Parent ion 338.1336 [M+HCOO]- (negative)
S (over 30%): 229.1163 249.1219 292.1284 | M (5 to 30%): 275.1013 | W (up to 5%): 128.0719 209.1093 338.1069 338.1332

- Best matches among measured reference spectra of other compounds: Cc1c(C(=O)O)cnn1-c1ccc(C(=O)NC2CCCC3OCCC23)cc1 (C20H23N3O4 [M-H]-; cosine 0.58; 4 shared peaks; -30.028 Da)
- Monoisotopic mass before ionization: 293.1351
- Predicted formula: C12H18F3N3O2
- Determine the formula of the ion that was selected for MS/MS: C13H19F3N3O4-
- Assigned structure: NC(=O)NC1(C(=O)NC2CCC(C(F)(F)F)CC2)CC1
- Instrument: Bruker timsTOF Pro 2
- Energy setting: 20/40/60 eV combined
- Collision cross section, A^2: 174.2
